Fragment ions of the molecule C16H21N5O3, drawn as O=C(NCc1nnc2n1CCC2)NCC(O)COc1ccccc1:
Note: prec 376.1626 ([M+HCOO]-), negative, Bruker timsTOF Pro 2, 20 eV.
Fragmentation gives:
Ion m/z	relative abundance	ion
93.035	28	C6H5O-
163.063	2	C7H7N4O-
191.093	6
236.116	100	C10H14N5O2-
237.113	3
330.156	42	C16H20N5O3-
376.161	2
